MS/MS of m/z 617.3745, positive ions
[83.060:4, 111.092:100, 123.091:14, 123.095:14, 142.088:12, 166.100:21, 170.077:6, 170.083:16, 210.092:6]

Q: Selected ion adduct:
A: [2M+H]+
Q: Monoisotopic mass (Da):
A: 308.1848
Q: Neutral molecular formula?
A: C15H24N4O3
Q: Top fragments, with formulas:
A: 170.083 C8H12NO3+; 142.088 C7H12NO2+; 123.091 C7H11N2+; 111.092 C6H11N2+; 83.060 C4H7N2+
Q: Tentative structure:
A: CCc1nn(C)cc1CNC(=O)N1CC(C)CC(C(=O)O)C1
Q: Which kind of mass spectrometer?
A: Bruker timsTOF Pro 2
Q: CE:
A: 60 eV
Q: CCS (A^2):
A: 238.7
